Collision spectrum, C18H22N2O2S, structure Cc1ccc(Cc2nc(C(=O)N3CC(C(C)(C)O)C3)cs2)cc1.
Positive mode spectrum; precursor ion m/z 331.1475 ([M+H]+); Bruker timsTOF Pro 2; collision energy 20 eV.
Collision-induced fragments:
216.049 70.2 C12H10NOS+
233.075 5.7 C12H13N2OS+
234.061 8.8
245.075 100.0 C13H13N2OS+
313.138 24.3 C18H21N2OS+
331.148 86.4 C18H23N2O2S+
